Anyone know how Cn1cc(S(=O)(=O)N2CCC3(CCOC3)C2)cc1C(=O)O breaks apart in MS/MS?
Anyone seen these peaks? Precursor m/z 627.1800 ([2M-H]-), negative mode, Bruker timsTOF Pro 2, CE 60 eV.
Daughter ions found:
# 30-100%
269.0957 [C12H17N2O3S-]
# 5-30%
144.0133 [C5H6NO2S-]	239.0859 [C11H15N2O2S-]
# 0-5%
190.0546 [C7H12NO3S-]
